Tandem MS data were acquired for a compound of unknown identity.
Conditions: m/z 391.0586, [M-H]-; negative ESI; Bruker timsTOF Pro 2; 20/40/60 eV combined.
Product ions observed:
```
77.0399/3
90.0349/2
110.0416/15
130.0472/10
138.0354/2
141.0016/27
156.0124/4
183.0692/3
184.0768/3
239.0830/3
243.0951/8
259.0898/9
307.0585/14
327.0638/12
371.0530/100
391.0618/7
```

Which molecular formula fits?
C15H15F3N2O5S
What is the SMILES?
O=C(O)c1ccc(S(=O)(=O)NCC(=O)N2CC=C(C(F)(F)F)CC2)cc1
Any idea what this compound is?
4-({2-oxo-2-[4-(trifluoromethyl)-1,2,3,6-tetrahydropyridin-1-yl]ethyl}sulfamoyl)benzoic acid
